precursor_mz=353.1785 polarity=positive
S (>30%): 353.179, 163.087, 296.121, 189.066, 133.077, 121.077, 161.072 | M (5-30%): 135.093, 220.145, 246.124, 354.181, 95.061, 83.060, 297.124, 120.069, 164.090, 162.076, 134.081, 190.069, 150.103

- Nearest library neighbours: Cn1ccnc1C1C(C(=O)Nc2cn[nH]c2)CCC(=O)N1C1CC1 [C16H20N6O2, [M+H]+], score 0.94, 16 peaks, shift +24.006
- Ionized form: [M+H]+
- Formulas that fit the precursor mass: C17H22F2N4O2 (+0.4 ppm), C19H28O4S (+1.1 ppm), C12H25F5N4S (-2.2 ppm), C16H26F2O6 (+4.2 ppm), C17H27F3O2S (+8.1 ppm); 51 CHNOPSFCl formulas within 10 ppm
- State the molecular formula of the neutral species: C17H22F2N4O2
- Write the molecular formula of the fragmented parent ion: C17H23F2N4O2+
- Which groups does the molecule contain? amide; lactam; imidazole
- Predicted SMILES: Cn1ccnc1C1C(C(=O)NC2CC(F)(F)C2)CCC(=O)N1C1CC1
- Instrument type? Bruker timsTOF Pro 2
- Which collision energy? 20/40/60 eV combined
- Collision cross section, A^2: 182.9
